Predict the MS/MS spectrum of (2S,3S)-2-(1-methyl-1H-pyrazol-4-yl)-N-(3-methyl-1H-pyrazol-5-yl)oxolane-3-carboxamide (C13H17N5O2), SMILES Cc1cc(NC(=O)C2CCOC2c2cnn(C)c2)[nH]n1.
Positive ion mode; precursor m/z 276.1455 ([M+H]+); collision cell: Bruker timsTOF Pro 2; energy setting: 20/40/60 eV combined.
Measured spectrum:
+++ above 30% of base peak: 98.072 [C4H8N3+] / 124.051 [C5H6N3O+] / 153.103 [C8H13N2O+] / 176.082 [C9H10N3O+] / 179.082 [C9H11N2O2+] / 258.135 [C13H16N5O+]. ++ 5-30%: 95.061 [C5H7N2+] / 133.076 [C8H9N2+] / 148.088 [C8H10N3+] / 166.098 [C8H12N3O+] / 190.109 [C9H12N5+] / 194.093 [C9H12N3O2+].
